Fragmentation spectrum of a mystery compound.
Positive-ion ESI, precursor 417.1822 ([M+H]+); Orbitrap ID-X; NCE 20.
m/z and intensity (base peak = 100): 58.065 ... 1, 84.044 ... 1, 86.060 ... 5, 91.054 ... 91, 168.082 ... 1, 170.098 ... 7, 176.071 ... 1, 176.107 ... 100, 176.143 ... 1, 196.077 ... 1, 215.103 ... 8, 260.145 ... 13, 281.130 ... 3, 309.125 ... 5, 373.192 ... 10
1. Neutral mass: 416.1748
2. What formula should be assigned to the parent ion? C22H26FN2O5+
3. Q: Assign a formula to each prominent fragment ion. 373.192 C21H26FN2O3+, 309.125 C15H18FN2O4+, 281.130 C14H18FN2O3+, 215.103 C9H15N2O4+, 176.107 C11H14NO+, 170.098 C9H13FNO+, 91.054 C7H7+, 86.060 C4H8NO+
4. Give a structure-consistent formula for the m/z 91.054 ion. C7H7+
5. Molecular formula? C22H25FN2O5
6. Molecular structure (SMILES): CN(CCOc1ccccc1F)C(=O)C1CC(O)CN1C(=O)OCc1ccccc1
